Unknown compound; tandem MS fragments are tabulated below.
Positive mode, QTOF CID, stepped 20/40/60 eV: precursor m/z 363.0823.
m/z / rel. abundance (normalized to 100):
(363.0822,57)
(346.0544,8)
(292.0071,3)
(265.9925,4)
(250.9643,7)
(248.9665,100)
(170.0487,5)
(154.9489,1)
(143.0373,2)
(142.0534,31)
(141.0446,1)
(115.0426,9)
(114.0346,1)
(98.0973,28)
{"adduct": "[M+H]+", "formula": "C16H19BrN4O", "rdbe": "9", "groups": "amide; primary amine; benzene ring; piperidine; pyrazole; aryl bromide", "smiles": "CC1CC(N)CCN1C(=O)c1ccn(-c2cccc(Br)c2)n1"}
